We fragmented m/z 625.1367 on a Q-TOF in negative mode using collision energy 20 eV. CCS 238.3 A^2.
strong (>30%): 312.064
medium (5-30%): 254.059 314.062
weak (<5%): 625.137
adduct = [2M-H]-
formula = C14H16ClNO5
precursor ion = C28H31Cl2N2O10-
fragments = 312.064 C14H15ClNO5-, 254.059 C12H13ClNO3-
groups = carboxylic acid; amide; benzene ring; aryl chloride
smiles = O=C(O)COc1ccc(NC(=O)CC2CCOC2)cc1Cl
name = 2-{2-chloro-4-[2-(oxolan-3-yl)acetamido]phenoxy}acetic acid
